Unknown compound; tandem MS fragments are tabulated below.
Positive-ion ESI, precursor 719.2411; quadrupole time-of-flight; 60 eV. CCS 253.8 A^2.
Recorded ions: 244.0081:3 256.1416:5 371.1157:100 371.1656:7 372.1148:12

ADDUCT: [2M+Na]+
FORMULA: C16H20N4O3S
SMILES: COc1ccsc1C(=O)N1CCOC(c2ccnc(N(C)C)n2)C1
